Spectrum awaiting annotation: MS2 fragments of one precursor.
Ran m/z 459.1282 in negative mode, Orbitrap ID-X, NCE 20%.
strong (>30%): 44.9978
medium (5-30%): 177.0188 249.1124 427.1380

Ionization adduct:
[M+HCOO]-
Top-ranked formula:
C22H22O8
Give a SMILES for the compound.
COc1cc(C2c3cc4c(cc3C(O)C3COC(=O)C23)OCO4)cc(OC)c1OC
In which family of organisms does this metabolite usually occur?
Berberidaceae
